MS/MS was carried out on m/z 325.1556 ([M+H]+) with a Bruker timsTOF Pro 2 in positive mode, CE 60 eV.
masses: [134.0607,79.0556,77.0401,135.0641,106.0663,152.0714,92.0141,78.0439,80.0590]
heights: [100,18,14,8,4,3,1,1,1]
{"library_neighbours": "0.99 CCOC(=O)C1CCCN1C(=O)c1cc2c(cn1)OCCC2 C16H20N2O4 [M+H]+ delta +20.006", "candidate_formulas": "C12H20N8OS (+0.8 ppm), C19H20N2O3 (+2.9 ppm), C17H17FN6 (-4.8 ppm), C11H25ClN6OS (-4.9 ppm), C14H18F2N6O (-8.3 ppm); 42 CHNOPSFCl formulas within 10 ppm", "formula": "C19H20N2O3", "fragments": "134.0607 C8H8NO+; 106.0663 C7H8N+; 79.0556 C6H7+; 77.0401 C6H5+", "smiles": "O=C(c1cc2c(cn1)OCCC2)N(c1ccccc1)C1CCOC1", "name": "N-(oxolan-3-yl)-N-phenyl-2H,3H,4H-pyrano[2,3-c]pyridine-6-carboxamide"}
